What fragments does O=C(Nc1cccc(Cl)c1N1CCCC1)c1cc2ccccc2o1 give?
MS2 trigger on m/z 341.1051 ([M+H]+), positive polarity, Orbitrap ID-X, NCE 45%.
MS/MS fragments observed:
> 30 %: 131.049	145.028 [C9H5O2+]	147.044 [C9H7O2+]	195.068 [C10H12ClN2+]
5–30 %: 159.091 [C10H11N2+]	323.095 [C19H16ClN2O+]
≤ 5 %: 89.038 [C7H5+]	91.054 [C7H7+]	143.085	153.021 [C7H6ClN2+]	181.016 [C8H6ClN2O+]	341.105 [C19H18ClN2O2+]
